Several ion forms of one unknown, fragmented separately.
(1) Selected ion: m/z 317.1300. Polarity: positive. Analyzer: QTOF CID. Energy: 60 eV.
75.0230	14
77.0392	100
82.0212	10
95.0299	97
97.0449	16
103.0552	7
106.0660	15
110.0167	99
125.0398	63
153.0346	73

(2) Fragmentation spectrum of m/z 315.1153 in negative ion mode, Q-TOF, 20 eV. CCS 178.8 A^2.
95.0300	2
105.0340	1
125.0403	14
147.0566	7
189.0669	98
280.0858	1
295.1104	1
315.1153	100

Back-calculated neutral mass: 316.1227 from 317.1300 as [M+H]+, 316.1226 from 315.1153 as [M-H]-.
Formula: C17H17FN2O3
Fragments: from the [M+H]+ precursor, 110.0167 C6H3FO+; 95.0299 C6H4F+; 82.0212 C5H3F+; 75.0230 C6H3+
Smiles: COc1cccc(C(=O)Nc2cccc(NC(C)=O)c2C)c1F
